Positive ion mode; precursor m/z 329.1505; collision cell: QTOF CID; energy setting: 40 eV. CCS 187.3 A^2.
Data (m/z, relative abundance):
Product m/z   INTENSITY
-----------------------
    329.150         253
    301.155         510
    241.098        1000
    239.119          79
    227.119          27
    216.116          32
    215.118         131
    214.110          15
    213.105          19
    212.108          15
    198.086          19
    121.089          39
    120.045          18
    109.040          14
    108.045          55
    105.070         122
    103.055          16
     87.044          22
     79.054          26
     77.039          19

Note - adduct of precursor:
[M+H]+
Neutral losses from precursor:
CO (carbon monoxide) to 301.155
Empirical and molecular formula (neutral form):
C18H20N2O4
Which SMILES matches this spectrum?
Cc1ccc(Oc2ccc(NC(=O)C3COCCO3)cn2)cc1C
